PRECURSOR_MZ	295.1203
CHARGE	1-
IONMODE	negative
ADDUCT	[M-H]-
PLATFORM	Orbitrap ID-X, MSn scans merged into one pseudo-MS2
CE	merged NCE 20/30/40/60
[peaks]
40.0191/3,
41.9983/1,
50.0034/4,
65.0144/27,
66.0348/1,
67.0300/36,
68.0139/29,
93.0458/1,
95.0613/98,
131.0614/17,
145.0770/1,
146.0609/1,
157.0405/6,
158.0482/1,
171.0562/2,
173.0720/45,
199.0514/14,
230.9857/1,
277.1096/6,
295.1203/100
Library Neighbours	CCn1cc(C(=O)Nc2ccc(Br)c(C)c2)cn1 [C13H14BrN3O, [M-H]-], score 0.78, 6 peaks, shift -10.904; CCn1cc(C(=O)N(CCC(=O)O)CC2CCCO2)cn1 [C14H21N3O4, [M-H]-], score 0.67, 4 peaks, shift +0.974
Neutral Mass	296.1273
Formula	C16H16N4O2
Fragments	173.0720 C10H9N2O-, 95.0613 C5H7N2-, 68.0139 C3H2NO-, 67.0300 C3H3N2-, 65.0144 C3HN2-
Groups	amide; benzene ring; pyrazole
Smiles	Cc1ccc(-c2ncco2)cc1NC(=O)c1cnn(CC)c1
Name	1-ethyl-N-[2-methyl-5-(1,3-oxazol-2-yl)phenyl]-1H-pyrazole-4-carboxamide
